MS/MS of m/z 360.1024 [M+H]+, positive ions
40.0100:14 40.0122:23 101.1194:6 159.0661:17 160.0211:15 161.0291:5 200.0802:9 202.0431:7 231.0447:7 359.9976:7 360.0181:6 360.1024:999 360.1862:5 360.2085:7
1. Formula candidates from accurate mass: C8H17F4N3O8 (-0.1 ppm), C18H13N7S (-0.5 ppm), C16H15FN5O2P (+1.1 ppm), C12H20F2NO7P (+1.6 ppm), C16H19ClFNO5 (+4.3 ppm); 49 CHNOPSFCl formulas within 5 ppm
2. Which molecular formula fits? C18H13N7S
3. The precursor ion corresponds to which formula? C18H14N7S+
4. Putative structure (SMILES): Cn1cc(-c2ccc3nnc(Sc4ccc5ncccc5c4)n3n2)cn1
5. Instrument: Orbitrap ID-X
6. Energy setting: NCE 20%
